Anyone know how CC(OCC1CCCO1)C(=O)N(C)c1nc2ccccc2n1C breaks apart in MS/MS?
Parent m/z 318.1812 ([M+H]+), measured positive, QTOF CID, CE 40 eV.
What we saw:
{m/z: 216.1136; Int: 235 / m/z: 188.1186; Int: 999 / m/z: 173.0946; Int: 49 / m/z: 172.0877; Int: 44 / m/z: 162.1029; Int: 807 / m/z: 160.0894; Int: 97 / m/z: 133.0757; Int: 41 / m/z: 132.0685; Int: 56 / m/z: 85.0653; Int: 294 / m/z: 67.0548; Int: 62}
